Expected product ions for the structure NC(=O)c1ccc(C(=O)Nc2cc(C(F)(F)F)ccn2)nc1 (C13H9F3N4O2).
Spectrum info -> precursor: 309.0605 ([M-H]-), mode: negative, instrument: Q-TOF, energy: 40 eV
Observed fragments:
strong (>30%): 187.012 [C7H2F3N2O-]
medium (5-30%): 121.041 [C6H5N2O-] 159.017 [C6H2F3N2-] 161.033 [C6H4F3N2-] 162.017 167.007 [C7HF2N2O-] 226.041 [C12H5FN3O-] 309.059 [C13H8F3N4O2-]
weak (<5%): 112.002 226.047 266.054 [C12H7F3N3O-]
